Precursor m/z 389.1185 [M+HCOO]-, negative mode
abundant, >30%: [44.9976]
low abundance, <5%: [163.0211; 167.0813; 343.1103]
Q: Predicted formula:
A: C18H20N2O3S
Q: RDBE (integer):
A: 10
Q: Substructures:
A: amide; furan; thiophene
Q: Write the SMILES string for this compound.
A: Cc1noc(C)c1CCC(=O)NCC(c1ccsc1)c1ccco1
Q: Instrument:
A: Orbitrap ID-X
Q: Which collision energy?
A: 20% (normalized)
